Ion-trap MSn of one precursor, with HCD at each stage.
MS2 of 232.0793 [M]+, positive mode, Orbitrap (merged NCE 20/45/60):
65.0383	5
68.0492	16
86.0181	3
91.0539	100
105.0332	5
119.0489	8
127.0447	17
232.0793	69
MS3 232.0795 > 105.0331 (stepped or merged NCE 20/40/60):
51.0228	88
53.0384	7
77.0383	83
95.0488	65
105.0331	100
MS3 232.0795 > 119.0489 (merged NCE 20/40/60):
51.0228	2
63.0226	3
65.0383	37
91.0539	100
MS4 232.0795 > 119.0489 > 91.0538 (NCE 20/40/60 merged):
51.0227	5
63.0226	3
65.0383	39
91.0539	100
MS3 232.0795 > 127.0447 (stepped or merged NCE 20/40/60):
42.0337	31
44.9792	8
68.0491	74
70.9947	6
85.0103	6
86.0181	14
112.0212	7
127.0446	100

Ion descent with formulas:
C13H14NOS+ -(C6H9NS)-> C7H5O+
C13H14NOS+ -(C5H7NS)-> C8H7O+ -(CO)-> C7H7+
C13H14NOS+ -(C7H5O)-> C6H9NS+
Q: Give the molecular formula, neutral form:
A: C13H14NOS+
Q: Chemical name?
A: Alagebrium
Q: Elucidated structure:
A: Cc1sc[n+](CC(=O)c2ccccc2)c1C
